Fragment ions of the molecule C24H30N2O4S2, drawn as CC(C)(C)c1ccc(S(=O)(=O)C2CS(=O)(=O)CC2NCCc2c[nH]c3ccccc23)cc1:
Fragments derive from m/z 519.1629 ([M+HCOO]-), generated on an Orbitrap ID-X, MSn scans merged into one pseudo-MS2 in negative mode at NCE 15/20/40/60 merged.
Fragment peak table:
44.9976 ... 23; 63.9621 ... 343; 64.9695 ... 30; 129.0573 ... 27; 149.0965 ... 25; 185.1069 ... 286; 197.0630 ... 999; 473.1549 ... 113
